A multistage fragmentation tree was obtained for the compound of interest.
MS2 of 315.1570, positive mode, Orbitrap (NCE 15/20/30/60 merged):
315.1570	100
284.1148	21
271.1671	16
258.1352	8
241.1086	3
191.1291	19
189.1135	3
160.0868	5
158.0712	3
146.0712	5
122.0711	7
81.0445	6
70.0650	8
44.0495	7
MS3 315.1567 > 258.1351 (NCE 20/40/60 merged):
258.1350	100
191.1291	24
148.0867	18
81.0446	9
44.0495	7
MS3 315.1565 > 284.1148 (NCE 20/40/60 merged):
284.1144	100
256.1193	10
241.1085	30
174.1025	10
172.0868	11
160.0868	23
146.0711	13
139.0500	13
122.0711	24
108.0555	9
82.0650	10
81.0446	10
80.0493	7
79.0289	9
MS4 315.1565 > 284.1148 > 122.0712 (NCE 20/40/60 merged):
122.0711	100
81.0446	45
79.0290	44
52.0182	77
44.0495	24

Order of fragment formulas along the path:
C15H19N6O2+ -(CH5N)-> C14H14N5O2+ -(C8H6N2O2)-> C6H8N3+
Ion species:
[M+H]+
So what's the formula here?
C15H18N6O2
Structural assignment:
Cn1c(=O)cc(N2CC3CN(c4ccncn4)CC3C2)[nH]c1=O
